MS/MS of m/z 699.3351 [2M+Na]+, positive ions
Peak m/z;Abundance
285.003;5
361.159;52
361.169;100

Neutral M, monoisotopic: 338.1743. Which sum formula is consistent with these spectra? C19H22N4O2. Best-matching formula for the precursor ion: C38H44N8NaO4+. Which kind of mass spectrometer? Bruker timsTOF Pro 2. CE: 40 eV. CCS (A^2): 248.1.
